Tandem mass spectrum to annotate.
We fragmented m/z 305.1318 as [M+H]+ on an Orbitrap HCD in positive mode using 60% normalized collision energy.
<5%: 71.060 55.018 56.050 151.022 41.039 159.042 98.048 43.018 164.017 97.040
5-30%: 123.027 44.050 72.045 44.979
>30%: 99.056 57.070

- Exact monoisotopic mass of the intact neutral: 304.1245
- Best-matching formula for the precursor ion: C16H21N2O2S+
- Fragmentation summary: 123.027 C7H7S+; 99.056 C4H7N2O+; 71.060 C3H7N2+; 57.070 C4H9+; 44.979 CHS+
- State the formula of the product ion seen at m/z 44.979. CHS+
- m/z 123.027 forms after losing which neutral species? C9H14N2O2
- Peaks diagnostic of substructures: 57.070 = butyl cation
- What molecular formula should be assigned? C16H20N2O2S
- Unsaturation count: 8
- Substructures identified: amide, thioether, benzene ring
- Structure, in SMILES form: Cc1cc(NC(=O)CSc2ccc(C(C)(C)C)cc2)no1
